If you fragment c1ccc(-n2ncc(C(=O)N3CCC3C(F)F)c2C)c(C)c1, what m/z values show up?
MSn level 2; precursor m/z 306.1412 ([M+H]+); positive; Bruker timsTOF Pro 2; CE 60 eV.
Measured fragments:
# HIGH (above 30% of base peak)
91.055
# MID (5-30%)
103.055 115.055 117.058 [C5H8FNO+] 130.066 132.082 143.074 144.082 155.061 156.069 [C10H8N2+] 157.077 [C10H9N2+] 171.092 184.064 [C11H8N2O+] 199.087 [C12H11N2O+]
# LOW (below 5%)
74.005 106.011 [C3H2F2NO+] 128.051 129.058 170.084 197.072 [C12H9N2O+]
